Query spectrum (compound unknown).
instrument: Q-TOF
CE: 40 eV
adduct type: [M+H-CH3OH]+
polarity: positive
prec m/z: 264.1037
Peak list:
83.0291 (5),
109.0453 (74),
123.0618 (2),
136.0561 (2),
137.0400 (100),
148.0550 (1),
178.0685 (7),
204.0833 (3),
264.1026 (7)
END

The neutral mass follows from [M+H-CH3OH]+ as 264.1037 + 31.0189 = 295.1226 Da.
formula_candidates=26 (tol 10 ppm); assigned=C15H18FNO4; error=+2.2 ppm; rdbe=7
Breaking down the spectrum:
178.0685 C10H9FNO+, loss of C4H6O2
137.0400 C8H6FO+, loss of C6H9NO2
109.0453 C7H6F+, loss of C7H9NO3; fluorobenzyl
Our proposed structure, COCC1(C(=O)O)CCCN1C(=O)c1cc(F)ccc1C, matches the formula C15H18FNO4.
